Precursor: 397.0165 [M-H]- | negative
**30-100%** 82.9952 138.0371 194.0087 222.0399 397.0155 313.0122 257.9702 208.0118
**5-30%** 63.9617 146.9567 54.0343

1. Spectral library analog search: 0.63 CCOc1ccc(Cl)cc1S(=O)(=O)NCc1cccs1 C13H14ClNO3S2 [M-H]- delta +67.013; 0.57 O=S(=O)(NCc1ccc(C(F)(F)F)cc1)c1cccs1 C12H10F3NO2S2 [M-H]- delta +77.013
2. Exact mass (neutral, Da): 398.0251
3. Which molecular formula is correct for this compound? C16H18N2O2S4
4. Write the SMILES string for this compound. c1(CC)csc(-c2ccc(S(=O)(=O)NC(CC)c3cccs3)s2)n1
5. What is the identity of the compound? 5-(4-ETHYL-1,3-THIAZOL-2-YL)-N-[1-(THIOPHEN-2-YL)PROPYL]THIOPHENE-2-SULFONAMIDE
6. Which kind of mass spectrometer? Orbitrap ID-X
7. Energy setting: 30% (normalized)
